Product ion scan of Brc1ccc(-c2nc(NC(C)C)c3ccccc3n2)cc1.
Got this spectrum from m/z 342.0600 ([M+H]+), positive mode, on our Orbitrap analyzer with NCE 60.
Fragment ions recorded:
118.0525 7
119.0603 4
144.0556 6
181.9601 5
221.0949 19
282.9868 100
300.0132 98
